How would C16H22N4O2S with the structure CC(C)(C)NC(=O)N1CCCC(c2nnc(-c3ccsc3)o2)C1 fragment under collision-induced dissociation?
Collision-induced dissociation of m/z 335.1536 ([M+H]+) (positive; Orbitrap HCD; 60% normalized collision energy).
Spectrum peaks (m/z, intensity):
S (over 30%): 110.9898 / 150.9960 / 207.0588
M (5 to 30%): 67.0541 / 94.0650 / 123.0010 / 153.0657 / 220.0541 / 262.0646
W (up to 5%): 57.0698 / 110.0057 / 137.0167 / 169.0066 / 219.0590 / 234.0698 / 236.0855
